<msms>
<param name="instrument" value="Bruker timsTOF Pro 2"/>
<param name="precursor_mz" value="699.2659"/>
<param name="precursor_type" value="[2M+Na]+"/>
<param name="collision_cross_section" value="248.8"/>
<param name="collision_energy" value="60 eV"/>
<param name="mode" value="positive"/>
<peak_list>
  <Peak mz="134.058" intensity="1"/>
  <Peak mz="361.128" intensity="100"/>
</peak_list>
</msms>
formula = C18H18N4O3
groups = amide, lactam, benzene ring
smiles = O=C(c1cccc(Oc2cnccn2)c1)N1CC(N2CCCC2=O)C1
